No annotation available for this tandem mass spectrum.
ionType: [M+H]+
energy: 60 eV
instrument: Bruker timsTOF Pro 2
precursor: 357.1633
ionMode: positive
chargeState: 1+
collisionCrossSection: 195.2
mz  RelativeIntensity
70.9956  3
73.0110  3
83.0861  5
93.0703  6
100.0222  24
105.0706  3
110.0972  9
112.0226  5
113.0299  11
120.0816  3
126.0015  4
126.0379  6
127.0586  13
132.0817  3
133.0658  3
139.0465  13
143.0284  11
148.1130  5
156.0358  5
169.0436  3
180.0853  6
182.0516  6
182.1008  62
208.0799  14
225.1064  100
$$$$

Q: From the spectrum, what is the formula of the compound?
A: C20H24N2O2S
Q: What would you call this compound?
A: 2-cyclohexyl-N-[(1R,2S)-2-hydroxy-2,3-dihydro-1H-inden-1-yl]-4-methyl-1,3-thiazole-5-carboxamide
Q: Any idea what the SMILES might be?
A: Cc1nc(C2CCCCC2)sc1C(=O)NC1c2ccccc2CC1O
